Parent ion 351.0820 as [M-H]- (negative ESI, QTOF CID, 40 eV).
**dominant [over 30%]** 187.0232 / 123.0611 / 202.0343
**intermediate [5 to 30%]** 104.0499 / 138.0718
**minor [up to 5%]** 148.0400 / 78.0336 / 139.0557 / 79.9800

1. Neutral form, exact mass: 352.0893
2. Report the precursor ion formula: C16H16FN2O4S-
3. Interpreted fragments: 202.0343 C8H9FNO2S-, 187.0232 C8H8FO2S-, 148.0400 C8H6NO2-, 123.0611 C8H8F-, 104.0499 C7H6N-
4. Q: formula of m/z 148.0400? C8H6NO2-
5. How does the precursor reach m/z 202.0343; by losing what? C8H7NO2
6. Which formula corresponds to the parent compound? C16H17FN2O4S
7. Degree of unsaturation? 9
8. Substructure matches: carboxylic acid, sulfonamide, benzene ring, pyridine, aryl fluoride
9. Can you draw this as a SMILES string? c1(F)c(C)cc(S(=O)(=O)NC(Cc2ccncc2)C(=O)O)cc1C
10. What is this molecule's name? 2-(4-fluoro-3,5-dimethylbenzenesulfonamido)-3-(pyridin-4-yl)propanoic acid
